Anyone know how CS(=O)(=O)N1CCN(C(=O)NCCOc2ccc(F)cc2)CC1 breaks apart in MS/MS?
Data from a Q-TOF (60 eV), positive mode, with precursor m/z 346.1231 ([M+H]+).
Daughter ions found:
70.0289 3 C3H4NO+
70.0650 7 C4H8N+
71.0601 6 C3H7N2+
85.0761 100 C4H9N2+
87.0552 10 C3H7N2O+
87.0917 31 C4H11N2+
91.0540 3 C7H7+
95.0287 3 C6H4F+
99.0553 3 C4H7N2O+
101.0711 2 C4H9N2O+
109.0448 6 C7H6F+
112.0627 6 C5H8N2O+
113.0715 21 C5H9N2O+
165.0696 3
CCS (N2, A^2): 172.6
